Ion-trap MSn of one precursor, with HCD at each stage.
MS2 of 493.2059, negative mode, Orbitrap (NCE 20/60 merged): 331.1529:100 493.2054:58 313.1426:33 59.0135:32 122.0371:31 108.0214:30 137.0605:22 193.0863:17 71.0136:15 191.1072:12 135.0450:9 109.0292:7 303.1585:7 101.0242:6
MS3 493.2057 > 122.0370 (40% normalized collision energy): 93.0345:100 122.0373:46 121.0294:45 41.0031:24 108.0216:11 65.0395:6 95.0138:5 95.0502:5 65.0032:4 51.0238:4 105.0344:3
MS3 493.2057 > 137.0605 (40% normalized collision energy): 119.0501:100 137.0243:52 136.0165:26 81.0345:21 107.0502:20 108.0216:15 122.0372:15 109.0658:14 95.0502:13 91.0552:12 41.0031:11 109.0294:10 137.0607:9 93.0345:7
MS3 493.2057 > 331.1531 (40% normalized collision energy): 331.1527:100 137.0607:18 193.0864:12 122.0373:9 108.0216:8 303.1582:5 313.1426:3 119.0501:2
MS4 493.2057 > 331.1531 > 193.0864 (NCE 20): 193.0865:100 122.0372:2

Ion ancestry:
C25H33O10- -(C18H27O8)-> C7H6O2-
C25H33O10- -(C17H24O8)-> C8H9O2-
C25H33O10- -(C6H10O5)-> C19H23O5- -(C8H10O2)-> C11H13O3-
Ion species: [M-H]-
Provide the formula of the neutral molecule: C25H34O10
What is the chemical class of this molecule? Phenylpropanoids and polyketides > Diarylheptanoids > Linear diarylheptanoids
Structure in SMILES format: OCC1OC(OC(CCCCc2ccc(O)c(O)c2)CCc2ccc(O)c(O)c2)C(O)C(O)C1O
Which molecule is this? Rubranoside A
Reported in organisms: Alnus hirsuta, Alnus firma and others
